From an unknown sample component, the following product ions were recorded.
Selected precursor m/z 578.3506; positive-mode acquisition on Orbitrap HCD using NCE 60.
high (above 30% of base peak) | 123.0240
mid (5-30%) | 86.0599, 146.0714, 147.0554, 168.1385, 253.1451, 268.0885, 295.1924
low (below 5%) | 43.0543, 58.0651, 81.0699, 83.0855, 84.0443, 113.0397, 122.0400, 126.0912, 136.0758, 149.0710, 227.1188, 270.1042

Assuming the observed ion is [M+H]+, M is 578.3506 - 1.0073 = 577.3433 Da.
Within 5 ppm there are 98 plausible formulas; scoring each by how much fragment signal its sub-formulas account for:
C25H46ClF2N9O2 +0.4 ppm, 88%
C24H46F2N9O3P +0.7 ppm, 86%
C33H44FN5O3 +0.9 ppm, 100%
C30H45F2N5O4 -1.1 ppm, 87%
In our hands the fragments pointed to C33H44FN5O3: +0.9 ppm, RDBE 14.
Fragments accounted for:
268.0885 C15H11FN3O+, loss of C18H34N2O2
168.1385 C10H18NO+, loss of C23H27FN4O2
123.0240 C7H4FO+, loss of C26H41N5O2
86.0599 C4H8NO+, loss of C29H37FN4O2
58.0651 C3H8N+, loss of C30H37FN4O3
Assign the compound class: Benzenoids > Benzene and substituted derivatives > Benzoic acids and derivatives
Identified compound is Belizatinib; C33H44FN5O3; CC(C)NC(=O)C1CCC(n2c(NC(=O)c3ccc(F)cc3)nc3ccc(CN4CCC(C(C)(C)O)CC4)cc32)CC1
Remember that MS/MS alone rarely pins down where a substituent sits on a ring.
